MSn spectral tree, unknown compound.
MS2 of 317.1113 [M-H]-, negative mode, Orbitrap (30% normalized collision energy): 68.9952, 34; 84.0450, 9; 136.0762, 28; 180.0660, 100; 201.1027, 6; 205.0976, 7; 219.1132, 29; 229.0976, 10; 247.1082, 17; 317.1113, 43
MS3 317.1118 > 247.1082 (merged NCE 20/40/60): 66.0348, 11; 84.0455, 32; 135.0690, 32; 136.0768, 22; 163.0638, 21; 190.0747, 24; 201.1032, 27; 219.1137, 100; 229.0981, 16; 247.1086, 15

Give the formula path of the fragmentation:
C14H16F3N2O3- -(CHF3)-> C13H15N2O3-
Q: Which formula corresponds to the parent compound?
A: C14H17F3N2O3
Q: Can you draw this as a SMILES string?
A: CC(C)c1ccc(C(=O)N2CCOC(C(F)(F)F)C2)c(=O)[nH]1
